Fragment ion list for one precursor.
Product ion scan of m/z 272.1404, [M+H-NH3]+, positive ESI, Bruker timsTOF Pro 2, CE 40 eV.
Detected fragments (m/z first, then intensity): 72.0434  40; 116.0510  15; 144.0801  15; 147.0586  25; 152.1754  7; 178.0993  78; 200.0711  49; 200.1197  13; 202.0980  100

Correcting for [M+H-NH3]+, the parent compound comes out at 272.1404 + 16.0193 = 288.1597 Da.
Elemental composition C15H20N4O2 (+3.6 ppm, RDBE 8), picked from 17 formulas within 10 ppm.
Interpreting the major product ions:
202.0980 C11H12N3O+, loss of C4H6O
200.1197 C12H14N3+, loss of C3H4O2
178.0993 C9H12N3O+, loss of C6H6O
144.0801 C10H10N+, loss of C5H8N2O2
116.0510 C8H6N+, loss of C7H12N2O2
72.0434 C3H6NO+, loss of C12H12N2O
The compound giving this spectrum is 5-[1-(4-methylpent-2-ynoyl)piperidin-2-yl]-1H-pyrazole-4-carboxamide, C15H20N4O2, SMILES CC(C)C#CC(=O)N1CCCCC1c1[nH]ncc1C(N)=O.
